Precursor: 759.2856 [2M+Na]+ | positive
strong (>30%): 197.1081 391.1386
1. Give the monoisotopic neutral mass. 368.1485
2. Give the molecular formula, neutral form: C19H20N4O4
3. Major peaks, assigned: 197.1081 C13H13N2+
4. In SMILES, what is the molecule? O=C1NC(=O)C(CCC(=O)OCc2nn(-c3ccccc3)c3c2CCC3)N1
5. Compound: {1-phenyl-1H,4H,5H,6H-cyclopenta[c]pyrazol-3-yl}methyl 3-(2,5-dioxoimidazolidin-4-yl)propanoate
6. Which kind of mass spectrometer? Bruker timsTOF Pro 2
7. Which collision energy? 60 eV
8. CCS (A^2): 255.4
